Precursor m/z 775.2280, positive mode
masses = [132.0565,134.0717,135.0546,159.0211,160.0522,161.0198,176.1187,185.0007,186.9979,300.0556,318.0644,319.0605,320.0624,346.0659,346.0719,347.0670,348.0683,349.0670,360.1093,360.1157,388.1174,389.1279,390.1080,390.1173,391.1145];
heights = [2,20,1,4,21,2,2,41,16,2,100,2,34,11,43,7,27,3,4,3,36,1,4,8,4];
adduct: [2M+H]+
neutral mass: 387.1098
formula: C18H18ClN5O3
fragments: 388.1174 C18H19ClN5O3+; 185.0007 C8H6ClO3+; 159.0211 C7H8ClO2+
groups: amide, methoxy, benzene ring, aryl chloride
name: 3-chloro-5-methoxy-4-(propan-2-yloxy)-N-[3-(1H-1,2,3,4-tetrazol-1-yl)phenyl]benzamide
smiles: c1(OC)cc(C(=O)Nc2cccc(-n3cnnn3)c2)cc(Cl)c1OC(C)C
instrument: Bruker timsTOF Pro 2
collision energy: 40 eV
ccs: 272.8
